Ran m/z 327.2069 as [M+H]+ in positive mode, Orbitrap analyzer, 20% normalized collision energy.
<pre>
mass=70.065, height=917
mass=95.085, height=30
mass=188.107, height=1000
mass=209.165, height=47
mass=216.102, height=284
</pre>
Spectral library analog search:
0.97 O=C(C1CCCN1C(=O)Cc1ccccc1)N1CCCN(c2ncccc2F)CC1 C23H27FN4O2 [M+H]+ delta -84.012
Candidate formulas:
C11H28FN6O2P (+0.3 ppm), C20H26N2O2 (+0.6 ppm), C15H29F3N2S (-2.2 ppm); 13 CHNOPSFCl formulas within 5 ppm
Empirical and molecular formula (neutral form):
C20H26N2O2
Formula, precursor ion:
C20H27N2O2+
Key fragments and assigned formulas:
216.102 C13H14NO2+; 188.107 C12H14NO+; 70.065 C4H8N+
Which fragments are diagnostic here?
70.065 = pyrrolinium (proline/pyrrolidine immonium)
Propose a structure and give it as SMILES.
O=C(NCC1(C2CC2)CC1)C1CCCN1C(=O)Cc1ccccc1
